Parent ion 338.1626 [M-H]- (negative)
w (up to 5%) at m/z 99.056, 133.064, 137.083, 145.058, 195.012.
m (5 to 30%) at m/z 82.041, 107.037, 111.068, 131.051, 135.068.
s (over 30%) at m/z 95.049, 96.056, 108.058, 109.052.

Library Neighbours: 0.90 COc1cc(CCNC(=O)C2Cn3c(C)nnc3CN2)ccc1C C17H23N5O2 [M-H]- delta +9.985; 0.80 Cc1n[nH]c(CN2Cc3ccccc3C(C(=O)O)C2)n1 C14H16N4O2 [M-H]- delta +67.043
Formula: C18H21N5O2
Fragments: 131.051 C9H7O-, 111.068 C4H7N4-, 109.052 C4H5N4-, 108.058 C5H6N3-, 96.056 C4H6N3-
Smiles: c1ccc2c(CN3Cc4nnc(C)n4CC3C(=O)NC)c(C)oc2c1
Instrument: Bruker timsTOF Pro 2
Collision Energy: 60 eV
Ccs: 184.6
